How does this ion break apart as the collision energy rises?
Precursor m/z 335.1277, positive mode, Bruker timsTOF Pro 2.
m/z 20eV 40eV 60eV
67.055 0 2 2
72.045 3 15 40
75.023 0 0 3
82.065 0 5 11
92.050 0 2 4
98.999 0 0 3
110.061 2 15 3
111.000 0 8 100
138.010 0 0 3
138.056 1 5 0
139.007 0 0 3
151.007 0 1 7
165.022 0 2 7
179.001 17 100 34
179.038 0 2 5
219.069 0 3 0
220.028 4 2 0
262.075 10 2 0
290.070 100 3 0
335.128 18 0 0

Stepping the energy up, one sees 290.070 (C14H13ClN3O2+) lose its lead to 111.000 (C6H4Cl+).
adduct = [M+H]+
fragments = 290.070 C14H13ClN3O2+; 262.075 C13H13ClN3O+; 179.001 C8H4ClN2O+; 111.000 C6H4Cl+; 110.061 C6H8NO+; 82.065 C5H8N+; 72.045 C3H6NO+
formula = C16H19ClN4O2
smiles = C1CC(c2nc(-c3cccc(Cl)c3)no2)CCN1C(=O)N(C)C
